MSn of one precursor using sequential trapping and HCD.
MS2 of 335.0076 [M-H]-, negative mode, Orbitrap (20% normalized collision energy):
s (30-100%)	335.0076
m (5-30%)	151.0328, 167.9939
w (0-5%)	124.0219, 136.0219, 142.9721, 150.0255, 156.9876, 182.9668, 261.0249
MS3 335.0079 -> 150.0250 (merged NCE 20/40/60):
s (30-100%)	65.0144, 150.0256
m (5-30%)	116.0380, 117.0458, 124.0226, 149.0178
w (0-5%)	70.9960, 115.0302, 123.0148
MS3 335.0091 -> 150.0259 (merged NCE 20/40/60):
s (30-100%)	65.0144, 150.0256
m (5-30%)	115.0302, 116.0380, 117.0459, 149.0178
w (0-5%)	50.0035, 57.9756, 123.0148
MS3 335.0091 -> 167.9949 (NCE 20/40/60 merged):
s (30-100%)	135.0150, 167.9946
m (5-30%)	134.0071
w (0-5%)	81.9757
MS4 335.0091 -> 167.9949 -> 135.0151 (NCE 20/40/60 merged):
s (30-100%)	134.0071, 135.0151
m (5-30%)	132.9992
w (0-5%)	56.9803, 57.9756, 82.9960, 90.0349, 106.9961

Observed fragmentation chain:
C15H12ClN2OS2- -(C8H6ClOS)-> C7H6N2S-
C15H12ClN2OS2- -(C8H6ClOS)-> C7H6N2S-
C15H12ClN2OS2- -(C8H6ClNO)-> C7H6NS2- -(HS)-> C7H5NS-
Give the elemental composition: C15H13ClN2OS2. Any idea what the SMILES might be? N(C(=O)CSc1ccc(Cl)cc1)c1sc(C)c(C)c1C#N.
